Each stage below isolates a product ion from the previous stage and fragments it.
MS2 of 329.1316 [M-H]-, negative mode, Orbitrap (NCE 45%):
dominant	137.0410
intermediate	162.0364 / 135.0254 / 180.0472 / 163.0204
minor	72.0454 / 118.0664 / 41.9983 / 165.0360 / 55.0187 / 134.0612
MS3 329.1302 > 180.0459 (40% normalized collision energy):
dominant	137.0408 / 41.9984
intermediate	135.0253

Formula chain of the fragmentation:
C18H18FN2O3- -(C6H12FNO2)-> C12H6NO-
Elemental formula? C18H19FN2O3
Proposed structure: O=C(NCC(CO)Cc1cccnc1)C1Cc2cc(F)ccc2O1
